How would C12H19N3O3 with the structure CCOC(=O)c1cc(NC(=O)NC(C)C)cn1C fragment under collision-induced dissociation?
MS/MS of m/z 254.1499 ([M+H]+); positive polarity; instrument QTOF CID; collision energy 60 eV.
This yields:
<mzs>80.050 81.045 82.053 95.061 96.045 96.069 97.077 123.055</mzs>
<intensities>0.13 0.80 0.26 0.94 1.00 0.97 0.18 0.55</intensities>
<label>"C5H6N+" "C4H5N2+" "C4H6N2+" "C5H7N2+" "C5H6NO+" "C5H8N2+" "C5H9N2+" "C6H7N2O+"</label>
CCS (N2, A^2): 162.2
